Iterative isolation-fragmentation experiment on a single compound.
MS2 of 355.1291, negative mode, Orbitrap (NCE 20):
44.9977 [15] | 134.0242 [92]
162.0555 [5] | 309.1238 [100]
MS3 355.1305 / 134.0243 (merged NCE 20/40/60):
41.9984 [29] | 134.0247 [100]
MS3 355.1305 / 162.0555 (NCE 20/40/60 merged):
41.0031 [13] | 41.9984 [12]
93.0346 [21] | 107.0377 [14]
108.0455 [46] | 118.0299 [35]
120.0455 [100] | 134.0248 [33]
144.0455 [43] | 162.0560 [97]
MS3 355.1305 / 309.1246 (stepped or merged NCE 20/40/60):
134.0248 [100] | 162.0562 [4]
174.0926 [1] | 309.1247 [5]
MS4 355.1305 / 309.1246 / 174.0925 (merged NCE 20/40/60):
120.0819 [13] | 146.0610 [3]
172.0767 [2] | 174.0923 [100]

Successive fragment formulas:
C19H19N2O5-, minus C12H15NO3 gives C7H4NO2-
C19H19N2O5-, minus C10H11NO3 gives C9H8NO2-
C19H19N2O5-, minus CH2O2 gives C18H17N2O3-, minus C7H5NO2 gives C11H12NO-
ADDUCT	[M+HCOO]-
FORMULA	C18H18N2O3
SMILES	Cc1cc(C)cc(NC(=O)CCn2c(=O)oc3ccccc32)c1
